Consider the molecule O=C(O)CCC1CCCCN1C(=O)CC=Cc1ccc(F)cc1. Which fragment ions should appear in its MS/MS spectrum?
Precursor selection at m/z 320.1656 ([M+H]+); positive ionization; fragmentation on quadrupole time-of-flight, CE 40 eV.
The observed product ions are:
Small, ≤ 5 % | 109.0455, 122.0971, 133.0454, 145.0457
Medium, 5–30 % | 115.0550, 158.1181
Large, > 30 % | 135.0612, 140.1077
